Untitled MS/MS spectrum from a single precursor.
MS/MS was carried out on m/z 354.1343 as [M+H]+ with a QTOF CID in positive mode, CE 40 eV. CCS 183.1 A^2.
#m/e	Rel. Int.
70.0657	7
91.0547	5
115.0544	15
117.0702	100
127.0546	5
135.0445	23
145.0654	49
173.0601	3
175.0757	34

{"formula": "C20H19NO5", "smiles": "O=C(O)c1cccc(CC(=O)N2CCCC2c2ccc3c(c2)OCO3)c1", "name": "3-{2-[2-(1,3-dioxaindan-5-yl)pyrrolidin-1-yl]-2-oxoethyl}benzoic acid"}
